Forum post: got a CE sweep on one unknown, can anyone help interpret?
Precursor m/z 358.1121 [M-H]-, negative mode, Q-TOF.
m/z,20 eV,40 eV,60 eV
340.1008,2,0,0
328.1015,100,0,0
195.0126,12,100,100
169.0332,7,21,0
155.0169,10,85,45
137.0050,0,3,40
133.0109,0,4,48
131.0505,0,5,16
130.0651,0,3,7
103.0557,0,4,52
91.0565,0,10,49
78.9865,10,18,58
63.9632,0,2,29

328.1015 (C18H18NO3S-) dominates at low energy and 195.0126 (C9H7O3S-) at high energy.
Fragments	328.1015 C18H18NO3S-; 195.0126 C9H7O3S-; 169.0332 C8H9O2S-; 155.0169 C7H7O2S-; 131.0505 C9H7O-; 103.0557 C8H7-; 91.0565 C7H7-; 78.9865 CH3O2S-
Formula	C19H21NO4S
Smiles	CS(=O)(=O)c1ccccc1CC(=O)N1CCc2ccccc2C1CO
Name	1-[1-(hydroxymethyl)-1,2,3,4-tetrahydroisoquinolin-2-yl]-2-(2-methanesulfonylphenyl)ethan-1-one
